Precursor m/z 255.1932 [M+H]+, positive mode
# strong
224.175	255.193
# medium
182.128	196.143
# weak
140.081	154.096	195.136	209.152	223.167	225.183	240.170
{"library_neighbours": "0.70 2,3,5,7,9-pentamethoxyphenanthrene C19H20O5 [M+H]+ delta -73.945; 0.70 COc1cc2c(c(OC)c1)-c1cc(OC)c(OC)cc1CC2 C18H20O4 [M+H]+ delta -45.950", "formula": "C11H22N6O", "precursor_ion": "C11H23N6O+", "rdbe": "4", "smiles": "CCCNc1nc(NCCC)nc(N(C)OC)n1", "instrument": "Orbitrap ID-X", "collision_energy": "20% (normalized)"}
